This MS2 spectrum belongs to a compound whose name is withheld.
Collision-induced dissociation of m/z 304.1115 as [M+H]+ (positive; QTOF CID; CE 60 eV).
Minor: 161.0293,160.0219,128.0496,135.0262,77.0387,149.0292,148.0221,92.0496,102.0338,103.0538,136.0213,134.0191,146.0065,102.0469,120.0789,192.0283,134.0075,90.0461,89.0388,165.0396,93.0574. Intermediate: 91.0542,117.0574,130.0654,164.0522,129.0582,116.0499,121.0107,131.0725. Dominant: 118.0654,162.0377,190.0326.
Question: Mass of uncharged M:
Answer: 303.1041
Question: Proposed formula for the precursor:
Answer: C15H18N3O2S+
Question: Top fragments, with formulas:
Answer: 190.0326 C10H8NOS+; 164.0522 C9H10NS+; 162.0377 C9H8NS+
Question: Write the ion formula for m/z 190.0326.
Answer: C10H8NOS+
Question: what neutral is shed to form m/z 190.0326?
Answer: C5H10N2O
Question: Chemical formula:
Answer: C15H17N3O2S
Question: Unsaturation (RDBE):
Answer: 9
Question: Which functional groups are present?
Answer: amide, lactam, pyridine, thiophene
Question: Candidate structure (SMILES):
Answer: Cc1ccnc2sc(C(=O)NCC3CCC(=O)N3)c(C)c12
Question: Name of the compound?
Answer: 3,4-dimethyl-N-{[(2R)-5-oxopyrrolidin-2-yl]methyl}thieno[2,3-b]pyridine-2-carboxamide
